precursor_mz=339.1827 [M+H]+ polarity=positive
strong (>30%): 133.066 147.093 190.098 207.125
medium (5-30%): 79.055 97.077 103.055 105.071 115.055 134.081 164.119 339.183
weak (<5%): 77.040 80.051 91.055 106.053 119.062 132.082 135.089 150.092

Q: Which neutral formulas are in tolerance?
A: C16H31FO2S2 (+1.4 ppm), C19H22N4O2 (+3.4 ppm), C14H28FN2O4P (-4.9 ppm), C11H26N6O4S (+5.3 ppm); 37 CHNOPSFCl formulas within 10 ppm
Q: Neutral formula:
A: C19H22N4O2
Q: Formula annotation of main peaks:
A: 207.125 C10H15N4O+, 190.098 C10H12N3O+, 133.066 C9H9O+
Q: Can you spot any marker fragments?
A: 91.055 = benzyl/tropylium; 77.040 = phenyl
Q: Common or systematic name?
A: 1-[2-(2-cyclopropylpyrimidin-5-yl)ethyl]-3-[(1R,2S)-2-hydroxy-2,3-dihydro-1H-inden-1-yl]urea
Q: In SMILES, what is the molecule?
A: C1CC1c1ncc(CCNC(=O)NC2c3ccccc3CC2O)cn1
Q: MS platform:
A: Bruker timsTOF Pro 2
Q: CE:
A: stepped 20/40/60 eV
Q: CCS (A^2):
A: 177.5
